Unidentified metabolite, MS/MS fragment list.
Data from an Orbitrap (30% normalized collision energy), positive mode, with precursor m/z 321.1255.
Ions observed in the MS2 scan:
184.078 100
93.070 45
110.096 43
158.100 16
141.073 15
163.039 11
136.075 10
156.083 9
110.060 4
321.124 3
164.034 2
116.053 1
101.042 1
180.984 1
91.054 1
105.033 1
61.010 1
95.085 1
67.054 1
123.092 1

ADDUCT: [M+H]+
FORMULA: C16H20N2O3S
SMILES: CSC1CC2CCC(C1)N2C(=O)Nc1ccc2c(c1)OCO2
